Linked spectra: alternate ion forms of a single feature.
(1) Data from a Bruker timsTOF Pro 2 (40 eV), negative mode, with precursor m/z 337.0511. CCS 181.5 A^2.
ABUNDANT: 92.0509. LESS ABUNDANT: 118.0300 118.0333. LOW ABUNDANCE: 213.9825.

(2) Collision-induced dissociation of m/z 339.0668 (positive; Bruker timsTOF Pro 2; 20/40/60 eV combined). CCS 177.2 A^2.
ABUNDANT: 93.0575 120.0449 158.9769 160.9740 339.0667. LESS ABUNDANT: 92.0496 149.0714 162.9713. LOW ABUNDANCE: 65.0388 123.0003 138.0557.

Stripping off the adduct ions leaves 338.0584 from 337.0511 as [M-H]-, 338.0595 from 339.0668 as [M+H]+.
Question: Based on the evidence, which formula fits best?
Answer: C16H16Cl2N2O2
Question: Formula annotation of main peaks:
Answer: from the [M-H]- precursor, 213.9825 C9H6Cl2NO-, 118.0300 C7H4NO-, 92.0509 C6H6N-
Question: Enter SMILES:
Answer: O=C(Cc1cccnc1)N(CCO)Cc1ccc(Cl)c(Cl)c1
